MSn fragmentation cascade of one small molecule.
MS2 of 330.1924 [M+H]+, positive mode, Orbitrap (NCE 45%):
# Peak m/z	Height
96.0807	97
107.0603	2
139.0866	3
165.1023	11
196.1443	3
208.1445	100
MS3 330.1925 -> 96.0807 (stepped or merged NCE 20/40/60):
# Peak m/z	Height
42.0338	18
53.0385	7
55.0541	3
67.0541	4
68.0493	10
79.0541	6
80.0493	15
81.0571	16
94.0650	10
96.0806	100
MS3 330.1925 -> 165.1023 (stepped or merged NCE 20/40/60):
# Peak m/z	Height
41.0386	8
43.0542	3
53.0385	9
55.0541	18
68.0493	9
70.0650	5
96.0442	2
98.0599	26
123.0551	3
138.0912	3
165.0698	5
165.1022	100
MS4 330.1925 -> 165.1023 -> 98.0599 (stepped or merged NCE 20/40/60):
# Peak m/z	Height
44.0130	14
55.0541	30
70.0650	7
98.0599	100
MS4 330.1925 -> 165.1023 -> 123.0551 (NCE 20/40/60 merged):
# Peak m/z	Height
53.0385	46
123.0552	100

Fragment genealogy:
C17H24N5O2+ -(C11H14N4O2)-> C6H10N+
C17H24N5O2+ -(C8H11N3O)-> C9H13N2O+ -(C4H5N)-> C5H8NO+
C17H24N5O2+ -(C8H11N3O)-> C9H13N2O+ -(C3H6)-> C6H7N2O+
formula: C17H23N5O2
smiles: CC(C)c1nnc(C2CCN(CC(=O)Nc3cccnc3)CC2)o1
